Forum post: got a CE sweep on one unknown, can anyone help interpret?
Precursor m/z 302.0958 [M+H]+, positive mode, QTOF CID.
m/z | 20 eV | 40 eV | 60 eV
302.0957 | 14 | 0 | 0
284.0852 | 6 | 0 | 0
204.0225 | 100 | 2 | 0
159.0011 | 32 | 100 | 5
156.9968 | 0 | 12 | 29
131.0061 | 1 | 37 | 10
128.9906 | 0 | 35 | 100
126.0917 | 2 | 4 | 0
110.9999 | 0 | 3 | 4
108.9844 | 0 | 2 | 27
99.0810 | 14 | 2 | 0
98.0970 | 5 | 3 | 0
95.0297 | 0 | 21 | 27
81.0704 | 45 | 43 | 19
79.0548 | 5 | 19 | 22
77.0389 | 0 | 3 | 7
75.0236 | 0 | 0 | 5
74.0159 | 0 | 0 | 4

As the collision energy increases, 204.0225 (C8H8ClFNO2+) gives way to 128.9906 (C6H3ClF+) as the dominant ion.
1. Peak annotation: 204.0225 C8H8ClFNO2+, 159.0011 C7H5ClFO+, 131.0061 C6H5ClF+, 128.9906 C6H3ClF+, 108.9844 C6H2Cl+, 99.0810 C6H11O+, 95.0297 C6H4F+, 81.0704 C6H9+
2. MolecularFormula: C14H17ClFNO3
3. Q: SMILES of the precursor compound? CC(CO)(NC(=O)COc1ccc(Cl)c(F)c1)C1CC1
